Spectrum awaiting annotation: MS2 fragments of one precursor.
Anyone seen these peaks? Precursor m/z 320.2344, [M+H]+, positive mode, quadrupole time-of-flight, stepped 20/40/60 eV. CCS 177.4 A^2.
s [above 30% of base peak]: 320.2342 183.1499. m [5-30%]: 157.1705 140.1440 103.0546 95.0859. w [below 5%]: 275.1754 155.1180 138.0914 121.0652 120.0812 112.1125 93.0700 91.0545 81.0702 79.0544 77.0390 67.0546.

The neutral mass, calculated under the [M+H]+ assumption, is 320.2344 - 1.0073 = 319.2271 Da.
Within 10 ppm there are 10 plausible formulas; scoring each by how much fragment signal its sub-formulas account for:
C15H30FN3O3 0.0 ppm, 82%
C18H29N3O2 +3.6 ppm, 97%
C15H33N3O2S -7.0 ppm, 82%
C11H26FN9O +8.4 ppm, 87%
Looks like C18H29N3O2 is the answer: fragments fit, +3.6 ppm, RDBE 6.
Reading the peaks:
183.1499 C10H19N2O+, loss of C8H11NO
157.1705 C9H21N2+, loss of C9H9NO2
140.1440 C9H18N+, loss of C9H12N2O2
103.0546 C8H7+, loss of C10H23N3O2
95.0859 C7H11+, loss of C11H19N3O2
Matched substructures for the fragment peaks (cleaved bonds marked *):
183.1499 *C(=O)NCC1(CN(C)C)CCCC1
157.1705 *NCC1(CN(C)C)CCCC1
140.1440 *CC1(CN(C)C)CCCC1
103.0546 *CC(*)c1ccccc1
Identity: 3-({1-[(dimethylamino)methyl]cyclopentyl}methyl)-1-[(1S)-2-hydroxy-1-phenylethyl]urea, C18H29N3O2, structure CN(C)CC1(CNC(=O)NC(CO)c2ccccc2)CCCC1.
